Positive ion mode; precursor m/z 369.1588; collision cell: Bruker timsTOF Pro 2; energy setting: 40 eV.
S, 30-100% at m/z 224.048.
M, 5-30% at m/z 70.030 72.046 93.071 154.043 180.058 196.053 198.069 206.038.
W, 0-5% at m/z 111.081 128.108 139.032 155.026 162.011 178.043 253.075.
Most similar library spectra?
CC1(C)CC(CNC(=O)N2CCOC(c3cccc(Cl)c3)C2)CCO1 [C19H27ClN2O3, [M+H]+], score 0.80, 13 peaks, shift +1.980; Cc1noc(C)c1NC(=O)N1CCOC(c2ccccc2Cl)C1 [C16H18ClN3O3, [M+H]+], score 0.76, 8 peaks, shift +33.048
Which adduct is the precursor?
[M+H]+
Predicted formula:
C18H25ClN2O4
What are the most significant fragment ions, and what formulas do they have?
224.048 C11H11ClNO2+, 206.038 C11H9ClNO+, 198.069 C10H13ClNO+, 180.058 C10H11ClN+, 72.046 C3H6NO+
Key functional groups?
carboxylic acid; urea; benzene ring; morpholine; aryl chloride
SMILES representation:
CC(C)CC(CNC(=O)N1CCOC(c2cccc(Cl)c2)C1)C(=O)O
